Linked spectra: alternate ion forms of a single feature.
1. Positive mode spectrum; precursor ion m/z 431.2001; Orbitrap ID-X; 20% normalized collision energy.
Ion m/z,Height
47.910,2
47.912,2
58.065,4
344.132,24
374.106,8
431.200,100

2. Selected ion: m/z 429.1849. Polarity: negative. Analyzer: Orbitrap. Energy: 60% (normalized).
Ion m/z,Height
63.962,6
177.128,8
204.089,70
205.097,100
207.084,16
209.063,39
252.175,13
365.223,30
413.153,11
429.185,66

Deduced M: 430.1928 from 431.2001 as [M+H]+, 430.1922 from 429.1849 as [M-H]-.
Q: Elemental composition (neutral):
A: C23H30N2O4S
Q: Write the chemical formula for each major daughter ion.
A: from the [M-H]- precursor, 413.153 C22H25N2O4S-; 209.063 C11H13O2S-; 207.084 C12H15OS-; 205.097 C11H13N2O2-; 204.089 C11H12N2O2-
Q: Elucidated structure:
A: c1(S(=O)(=O)Nc2ccc(C(=O)N3CCOCC3)cc2)cc(C(C)(C)C)cc(C)c1C
Q: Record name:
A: 5-tert-butyl-2,3-dimethyl-N-[4-(4-morpholinylcarbonyl)phenyl]benzenesulfonamide
